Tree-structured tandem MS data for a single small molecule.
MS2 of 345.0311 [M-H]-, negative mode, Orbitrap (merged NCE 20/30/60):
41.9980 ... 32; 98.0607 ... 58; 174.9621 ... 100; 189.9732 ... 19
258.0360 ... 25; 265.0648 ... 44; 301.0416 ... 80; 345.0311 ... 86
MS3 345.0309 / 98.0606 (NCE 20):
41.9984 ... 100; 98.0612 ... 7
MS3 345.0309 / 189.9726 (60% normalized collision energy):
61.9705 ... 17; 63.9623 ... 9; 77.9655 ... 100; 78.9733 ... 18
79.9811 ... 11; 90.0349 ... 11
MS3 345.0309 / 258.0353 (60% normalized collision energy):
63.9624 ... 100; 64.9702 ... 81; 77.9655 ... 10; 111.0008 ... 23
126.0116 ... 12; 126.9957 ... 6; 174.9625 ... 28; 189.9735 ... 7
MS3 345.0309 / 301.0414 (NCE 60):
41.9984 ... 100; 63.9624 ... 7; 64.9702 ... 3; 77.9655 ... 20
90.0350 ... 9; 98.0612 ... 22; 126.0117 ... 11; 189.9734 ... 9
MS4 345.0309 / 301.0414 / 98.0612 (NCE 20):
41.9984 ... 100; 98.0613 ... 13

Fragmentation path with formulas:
C13H14ClN2O5S-, minus C8H6ClNO4S gives C5H8NO-
C13H14ClN2O5S-, minus C7H9NO3 gives C6H5ClNO2S-
C13H14ClN2O5S-, minus C2HNO3 gives C11H13ClNO2S-
C13H14ClN2O5S-, minus CO2 gives C12H14ClN2O3S-, minus C7H6ClNO2S gives C5H8NO-
MolecularFormula: C13H15ClN2O5S. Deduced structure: NC(=O)C1CCCN(S(=O)(=O)c2ccc(C(=O)O)cc2Cl)C1. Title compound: 4-[(3-carbamoylpiperidin-1-yl)sulfonyl]-3-chlorobenzoic acid.
